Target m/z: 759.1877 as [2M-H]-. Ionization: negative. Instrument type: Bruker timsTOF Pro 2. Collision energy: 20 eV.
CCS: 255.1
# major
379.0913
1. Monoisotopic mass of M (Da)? 380.0984
2. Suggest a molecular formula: C18H15F3N2O4
3. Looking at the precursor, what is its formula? C36H29F6N4O8-
